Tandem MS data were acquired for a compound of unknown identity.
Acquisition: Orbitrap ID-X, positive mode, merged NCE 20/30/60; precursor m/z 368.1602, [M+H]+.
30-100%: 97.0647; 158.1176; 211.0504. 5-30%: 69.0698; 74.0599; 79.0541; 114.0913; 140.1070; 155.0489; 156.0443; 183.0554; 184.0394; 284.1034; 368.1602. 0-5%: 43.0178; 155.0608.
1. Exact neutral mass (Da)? 367.1532
2. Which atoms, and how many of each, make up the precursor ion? C20H22N3O4+
3. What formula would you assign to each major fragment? 211.0504 C12H7N2O2+; 158.1176 C8H16NO2+; 114.0913 C6H12NO+; 97.0647 C6H9O+; 79.0541 C6H7+
4. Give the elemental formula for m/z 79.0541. C6H7+
5. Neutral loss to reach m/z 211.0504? C8H15NO2
6. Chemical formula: C20H21N3O4
7. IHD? 12
8. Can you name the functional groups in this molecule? amide; benzene ring; morpholine; furan; pyrazole
9. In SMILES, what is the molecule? O=C(c1cn[nH]c1-c1cc2ccccc2o1)N1CCOC2(CCCOC2)C1
